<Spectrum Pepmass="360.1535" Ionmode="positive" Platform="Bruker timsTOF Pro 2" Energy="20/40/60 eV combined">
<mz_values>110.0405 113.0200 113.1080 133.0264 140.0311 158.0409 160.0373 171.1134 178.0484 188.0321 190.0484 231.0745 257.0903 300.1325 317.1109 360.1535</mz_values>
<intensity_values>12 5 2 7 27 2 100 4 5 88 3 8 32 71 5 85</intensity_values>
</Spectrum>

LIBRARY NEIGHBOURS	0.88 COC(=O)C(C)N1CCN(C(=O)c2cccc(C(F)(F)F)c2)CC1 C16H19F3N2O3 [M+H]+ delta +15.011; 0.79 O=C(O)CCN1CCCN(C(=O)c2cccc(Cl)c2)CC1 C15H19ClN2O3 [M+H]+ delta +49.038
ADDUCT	[M+H]+
CANDIDATE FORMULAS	C12H30N3O3PS2 (-1.1 ppm), C16H20F3N3O3 (+1.5 ppm), C10H22FN5O8 (+2.7 ppm), C16H26ClN3O2S (+7.8 ppm); 72 CHNOPSFCl formulas within 10 ppm
FORMULA	C16H20F3N3O3
FRAGMENTS	300.1325 C14H17F3N3O+, 188.0321 C8H5F3NO+, 160.0373 C7H5F3N+
SMILES	Cc1nc(C(F)(F)F)ccc1C(=O)N1CCN(C(C)CC(=O)O)CC1
NAME	3-{4-[2-methyl-6-(trifluoromethyl)pyridine-3-carbonyl]piperazin-1-yl}butanoic acid
